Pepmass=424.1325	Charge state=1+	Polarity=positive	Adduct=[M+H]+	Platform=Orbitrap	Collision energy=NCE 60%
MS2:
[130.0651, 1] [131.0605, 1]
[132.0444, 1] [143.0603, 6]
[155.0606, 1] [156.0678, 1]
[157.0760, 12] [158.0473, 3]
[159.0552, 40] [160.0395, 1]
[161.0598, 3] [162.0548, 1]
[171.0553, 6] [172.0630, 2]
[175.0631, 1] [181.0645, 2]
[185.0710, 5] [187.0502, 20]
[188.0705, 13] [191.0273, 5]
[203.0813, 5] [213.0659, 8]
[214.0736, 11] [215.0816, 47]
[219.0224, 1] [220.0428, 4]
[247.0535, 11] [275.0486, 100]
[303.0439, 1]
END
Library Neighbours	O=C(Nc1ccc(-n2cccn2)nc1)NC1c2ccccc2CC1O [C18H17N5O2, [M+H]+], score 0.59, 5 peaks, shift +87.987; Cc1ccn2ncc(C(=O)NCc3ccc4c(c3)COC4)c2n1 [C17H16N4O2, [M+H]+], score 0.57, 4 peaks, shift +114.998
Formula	C22H21N3O4S
Smiles	Cc1ccc(NC(=O)CSc2nccn(-c3ccc4c(c3)OCCO4)c2=O)c(C)c1
